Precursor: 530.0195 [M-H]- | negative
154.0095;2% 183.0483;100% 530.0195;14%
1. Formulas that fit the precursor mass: C26H12F2N3O4PS (+2.6 ppm), C21H14ClN5O8S (+3.0 ppm), C23H18Cl2F3NO4S (-3.4 ppm), C17H19ClFNO13S (+3.4 ppm), C23H8F2N7O5P (-4.7 ppm); 309 CHNOPSFCl formulas within 5 ppm
2. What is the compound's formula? C23H18Cl2F3NO4S
3. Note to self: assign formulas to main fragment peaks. 183.0483 C9H11O2S-
4. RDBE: 13
5. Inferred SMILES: CCS(=O)(=O)c1ccc(CC(=O)Nc2cc(Cl)c(-c3ccccc3OC(F)(F)F)c(Cl)c2)cc1
6. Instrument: Orbitrap ID-X
7. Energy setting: NCE 20%
